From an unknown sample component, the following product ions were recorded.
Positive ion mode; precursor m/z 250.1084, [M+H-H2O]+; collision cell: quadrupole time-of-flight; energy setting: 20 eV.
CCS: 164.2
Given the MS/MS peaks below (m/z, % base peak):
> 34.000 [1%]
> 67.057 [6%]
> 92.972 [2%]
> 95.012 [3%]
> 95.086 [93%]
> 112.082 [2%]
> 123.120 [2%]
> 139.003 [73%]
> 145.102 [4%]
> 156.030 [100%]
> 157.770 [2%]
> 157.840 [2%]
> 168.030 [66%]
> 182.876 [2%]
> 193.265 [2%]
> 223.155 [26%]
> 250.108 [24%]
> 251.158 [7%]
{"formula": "C13H17NO5", "smiles": "O=C(O)c1ccc(C(=O)NCC2CCCCC2O)o1", "name": "5-{[(2-hydroxycyclohexyl)methyl]carbamoyl}furan-2-carboxylic acid"}
